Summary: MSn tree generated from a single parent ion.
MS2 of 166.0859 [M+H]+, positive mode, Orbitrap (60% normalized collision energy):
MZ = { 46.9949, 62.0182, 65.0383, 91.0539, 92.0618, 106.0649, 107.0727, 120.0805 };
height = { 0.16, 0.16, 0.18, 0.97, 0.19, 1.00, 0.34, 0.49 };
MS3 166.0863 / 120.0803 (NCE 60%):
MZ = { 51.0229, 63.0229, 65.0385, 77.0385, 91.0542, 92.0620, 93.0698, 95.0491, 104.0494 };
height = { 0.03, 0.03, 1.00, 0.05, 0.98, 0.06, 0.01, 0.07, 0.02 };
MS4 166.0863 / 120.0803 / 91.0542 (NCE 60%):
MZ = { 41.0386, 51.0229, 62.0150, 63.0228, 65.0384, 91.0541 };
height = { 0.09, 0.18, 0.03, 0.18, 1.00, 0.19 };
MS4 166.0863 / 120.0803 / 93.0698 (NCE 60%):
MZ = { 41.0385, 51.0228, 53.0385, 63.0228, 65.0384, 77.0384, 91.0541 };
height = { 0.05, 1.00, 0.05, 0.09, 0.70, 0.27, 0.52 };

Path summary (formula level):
C9H12NO2+, minus CH2O2 gives C8H10N+, minus CH3N gives C7H7+
C9H12NO2+, minus CH2O2 gives C8H10N+, minus CHN gives C7H9+
1. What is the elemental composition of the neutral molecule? C9H11NO2
2. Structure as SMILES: Cc1ccc(NCC(=O)O)cc1
3. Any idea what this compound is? p-Tolylamino-acetic acid
